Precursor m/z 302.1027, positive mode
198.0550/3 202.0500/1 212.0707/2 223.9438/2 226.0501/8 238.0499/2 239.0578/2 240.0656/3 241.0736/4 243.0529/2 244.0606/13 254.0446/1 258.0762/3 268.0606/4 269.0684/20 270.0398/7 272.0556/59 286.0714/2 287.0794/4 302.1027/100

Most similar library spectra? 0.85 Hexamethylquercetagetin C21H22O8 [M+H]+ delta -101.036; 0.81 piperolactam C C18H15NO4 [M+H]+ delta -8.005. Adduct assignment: [M+H]+. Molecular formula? C16H15NO5. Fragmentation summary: 272.0556 C14H10NO5+; 269.0684 C15H11NO4+; 268.0606 C15H10NO4+; 244.0606 C13H10NO4+; 226.0501 C13H8NO3+. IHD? 10. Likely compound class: Quinolines and derivatives / Benzoquinolines. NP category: Alkaloids > Anthranilic acid alkaloids. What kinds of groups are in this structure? phenol; methoxy; benzene ring; pyridine. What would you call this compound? 1,5-dihydroxy-2,3-dimethoxy-10-methyl-9-acridone. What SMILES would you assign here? COc1cc2c(c(O)c1OC)c(=O)c1cccc(O)c1n2C. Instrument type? Orbitrap ID-X. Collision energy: NCE 20/45/60 merged.
